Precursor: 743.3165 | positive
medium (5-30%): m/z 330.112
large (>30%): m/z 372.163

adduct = [2M+H]+
formula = C21H25NO3S
precursor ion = C42H51N2O6S2+
fragments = 372.163 C21H26NO3S+
smiles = CC1Cc2ccccc2CN1C(=O)Cc1ccc(S(=O)(=O)C(C)C)cc1
instrument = Bruker timsTOF Pro 2
collision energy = 40 eV
ccs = 278.0
